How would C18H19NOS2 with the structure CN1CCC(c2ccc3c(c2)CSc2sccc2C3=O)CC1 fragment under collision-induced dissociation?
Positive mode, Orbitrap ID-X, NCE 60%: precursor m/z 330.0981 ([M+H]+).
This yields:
+++ [> 30 %] at m/z 70.065 [C4H8N+], 98.096 [C6H12N+], 44.049 [C2H6N+].
++ [5–30 %] at m/z 96.080 [C6H10N+], 297.118 [C18H19NOS+], 298.126 [C18H20NOS+], 330.098 [C18H20NOS2+], 55.054 [C4H7+], 82.065 [C5H8N+], 97.088 [C6H11N+], 42.034 [C2H4N+].
+ [≤ 5 %] at m/z 233.008 [C12H9OS2+].
